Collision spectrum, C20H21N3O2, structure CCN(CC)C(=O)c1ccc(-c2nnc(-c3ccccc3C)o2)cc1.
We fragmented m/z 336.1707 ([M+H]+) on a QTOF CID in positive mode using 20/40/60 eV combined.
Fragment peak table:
masses: [336.1719, 293.1659, 263.0823, 204.1021, 179.0845, 178.0781, 146.0246, 119.0493, 118.0291, 91.0544, 90.0340]
heights: [100, 6, 31, 7, 7, 13, 39, 22, 12, 20, 35]
CCS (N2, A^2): 191.2
